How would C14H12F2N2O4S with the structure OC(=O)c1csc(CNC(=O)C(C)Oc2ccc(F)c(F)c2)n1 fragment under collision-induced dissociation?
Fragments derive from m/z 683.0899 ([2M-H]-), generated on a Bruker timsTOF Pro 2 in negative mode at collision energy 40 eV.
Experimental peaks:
#1 297.0514;100
#2 239.0635;5
#3 167.0278;12
#4 113.0184;20
